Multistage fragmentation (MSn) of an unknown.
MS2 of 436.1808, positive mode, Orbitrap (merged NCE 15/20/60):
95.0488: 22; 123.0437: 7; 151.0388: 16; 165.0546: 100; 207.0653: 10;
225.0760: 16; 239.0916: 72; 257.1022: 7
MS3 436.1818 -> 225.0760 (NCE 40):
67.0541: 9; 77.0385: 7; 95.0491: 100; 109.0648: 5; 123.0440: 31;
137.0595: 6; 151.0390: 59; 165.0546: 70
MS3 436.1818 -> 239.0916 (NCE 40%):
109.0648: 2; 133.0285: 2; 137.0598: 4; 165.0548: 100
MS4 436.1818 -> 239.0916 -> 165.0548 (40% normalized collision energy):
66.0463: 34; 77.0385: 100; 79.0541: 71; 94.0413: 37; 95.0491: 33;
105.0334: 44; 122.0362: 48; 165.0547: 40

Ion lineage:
C18H30NO11+ -(C7H17NO6)-> C11H13O5+
C18H30NO11+ -(C6H15NO6)-> C12H15O5+ -(C3H6O2)-> C9H9O3+
1. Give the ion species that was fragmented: [M+NH4]+
2. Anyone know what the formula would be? C18H26O11
3. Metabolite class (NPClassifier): Terpenoids; Monoterpenoids
4. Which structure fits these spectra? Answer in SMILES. CC=C1C(OC2OC(CO)C(O)C(O)C2O)OC=C(C(=O)OC)C1CC(=O)OC
5. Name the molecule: oleoside dimethyl ester
6. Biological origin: Fraxinus excelsior, Ligustrum lucidum, Olea europaea and 5 more
